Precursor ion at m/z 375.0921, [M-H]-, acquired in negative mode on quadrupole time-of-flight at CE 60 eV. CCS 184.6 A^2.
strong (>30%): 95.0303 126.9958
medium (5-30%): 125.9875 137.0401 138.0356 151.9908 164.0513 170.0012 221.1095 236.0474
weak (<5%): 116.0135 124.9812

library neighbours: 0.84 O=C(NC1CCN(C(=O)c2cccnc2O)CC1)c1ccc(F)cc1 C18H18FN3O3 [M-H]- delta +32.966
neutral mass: 376.0990
formula: C19H18ClFN2O3
precursor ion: C19H17ClFN2O3-
fragments: 236.0474 C12H11ClNO2-; 221.1095 C12H14FN2O-; 170.0012 C7H5ClNO2-; 151.9908 C7H3ClNO-; 138.0356 C7H5FNO-; 126.9958 C6H4ClO-; 125.9875 C6H3ClO-; 95.0303 C6H4F-
rdbe: 11
smiles: O=C(NC1CCN(C(=O)c2cc(Cl)ccc2O)CC1)c1ccc(F)cc1
